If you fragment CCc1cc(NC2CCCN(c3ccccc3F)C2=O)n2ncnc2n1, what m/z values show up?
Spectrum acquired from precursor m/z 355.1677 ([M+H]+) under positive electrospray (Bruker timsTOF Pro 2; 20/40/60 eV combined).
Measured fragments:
95.032:22[C6H4F+] 122.041:96[C7H5FN+] 123.067:49 124.059:27[C7H7FN+] 149.083:30 164.088:540[C10H11FN+] 192.083:32[C11H11FNO+] 216.125:89 355.169:999[C18H20FN6O+]
CCS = 186.6
